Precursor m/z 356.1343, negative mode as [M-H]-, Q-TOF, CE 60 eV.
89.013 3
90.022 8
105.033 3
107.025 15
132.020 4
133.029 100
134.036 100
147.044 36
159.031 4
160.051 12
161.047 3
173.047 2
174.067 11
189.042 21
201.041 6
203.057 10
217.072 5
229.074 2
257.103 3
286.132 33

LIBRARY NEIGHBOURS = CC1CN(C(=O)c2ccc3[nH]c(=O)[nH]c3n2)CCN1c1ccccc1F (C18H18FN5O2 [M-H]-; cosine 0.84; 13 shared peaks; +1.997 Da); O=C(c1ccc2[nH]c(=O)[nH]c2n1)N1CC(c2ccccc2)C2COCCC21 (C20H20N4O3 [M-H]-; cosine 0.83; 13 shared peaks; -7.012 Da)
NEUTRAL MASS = 357.1413
FORMULA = C15H18F3N5O2
RDBE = 8
SMILES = CC1CN(CC(F)(F)F)CCN(C(=O)c2ccc3[nH]c(=O)[nH]c3n2)C1
